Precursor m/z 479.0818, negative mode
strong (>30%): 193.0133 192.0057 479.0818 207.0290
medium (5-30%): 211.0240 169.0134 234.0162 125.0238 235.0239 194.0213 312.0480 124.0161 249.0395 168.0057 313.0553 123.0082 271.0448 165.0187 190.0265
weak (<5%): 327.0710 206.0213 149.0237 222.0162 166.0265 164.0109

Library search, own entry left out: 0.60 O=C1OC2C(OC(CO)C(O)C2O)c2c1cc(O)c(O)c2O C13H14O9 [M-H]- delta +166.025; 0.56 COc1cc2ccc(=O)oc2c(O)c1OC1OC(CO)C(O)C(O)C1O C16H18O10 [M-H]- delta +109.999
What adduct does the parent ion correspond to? [M-H]-
Which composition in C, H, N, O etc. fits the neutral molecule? C21H20O13
Precursor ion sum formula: C21H19O13-
MS2 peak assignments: 211.0240 C9H7O6-; 207.0290 C10H7O5-; 193.0133 C9H5O5-; 192.0057 C9H4O5-; 169.0134 C7H5O5-
What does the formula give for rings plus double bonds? 12
What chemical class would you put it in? Benzenoids > Benzene and substituted derivatives
What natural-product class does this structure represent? Shikimates and Phenylpropanoids; Coumarins; Isocoumarins
List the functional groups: ester, lactone, phenol, alcohol, methoxy, benzene ring
Structure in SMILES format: COc1c(O)cc2c(c1O)C1OC(COC(=O)c3cc(O)c(O)c(O)c3)C(O)C(O)C1OC2=O
State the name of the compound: 11-o-Galloylbergenin
Which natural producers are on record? Peltophorum africanum, Mallotus japonicus, among others
MS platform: Orbitrap ID-X
CE: stepped or merged NCE 20/45/60
